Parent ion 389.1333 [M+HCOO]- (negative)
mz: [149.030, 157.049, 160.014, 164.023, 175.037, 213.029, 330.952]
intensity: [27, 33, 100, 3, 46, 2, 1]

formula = C16H19F3N2O3
rdbe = 7
smiles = COc1ccc(CNC(=O)NC2CC3CCC2O3)c(C(F)(F)F)c1
instrument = Bruker timsTOF Pro 2
collision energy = 60 eV
ccs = 189.8
